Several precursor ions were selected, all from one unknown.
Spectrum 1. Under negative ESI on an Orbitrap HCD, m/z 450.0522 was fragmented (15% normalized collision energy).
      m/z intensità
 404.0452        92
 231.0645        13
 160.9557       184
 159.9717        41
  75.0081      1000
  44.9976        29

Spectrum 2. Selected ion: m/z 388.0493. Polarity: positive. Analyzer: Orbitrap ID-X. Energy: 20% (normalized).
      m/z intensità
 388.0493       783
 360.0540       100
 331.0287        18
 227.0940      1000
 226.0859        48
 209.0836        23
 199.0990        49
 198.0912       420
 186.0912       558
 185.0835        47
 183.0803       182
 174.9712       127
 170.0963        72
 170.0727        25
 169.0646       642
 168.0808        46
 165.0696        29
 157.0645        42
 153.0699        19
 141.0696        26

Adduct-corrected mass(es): 405.0540 from 450.0522 as [M+HCOO]-, 405.0526 from 388.0493 as [M+H-H2O]+.
Determine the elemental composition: C20H17Cl2NO4. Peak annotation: from the [M+HCOO]- precursor, 404.0452 C20H16Cl2NO4-. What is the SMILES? O=C(COc1ccc(Cl)cc1Cl)NCC(O)c1ccc(-c2ccco2)cc1. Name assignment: 2-(2,4-dichlorophenoxy)-N-{2-[4-(furan-2-yl)phenyl]-2-hydroxyethyl}acetamide.
